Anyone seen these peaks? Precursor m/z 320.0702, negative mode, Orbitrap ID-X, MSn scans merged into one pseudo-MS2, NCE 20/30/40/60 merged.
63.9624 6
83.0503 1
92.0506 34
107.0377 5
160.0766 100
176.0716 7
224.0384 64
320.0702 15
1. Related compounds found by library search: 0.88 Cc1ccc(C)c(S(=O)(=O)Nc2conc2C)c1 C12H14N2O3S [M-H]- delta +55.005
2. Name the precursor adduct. [M-H]-
3. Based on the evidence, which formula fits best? C14H15N3O4S
4. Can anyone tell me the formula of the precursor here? C14H14N3O4S-
5. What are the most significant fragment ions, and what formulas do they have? 224.0384 C10H10NO3S-, 160.0766 C10H10NO-, 92.0506 C6H6N-
6. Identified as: N-(4-{[(5-methyl-3-isoxazolyl)amino]sulfonyl}phenyl)cyclopropanecarboxamide
7. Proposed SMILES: Cc1cc(NS(=O)(=O)c2ccc(NC(=O)C3CC3)cc2)no1
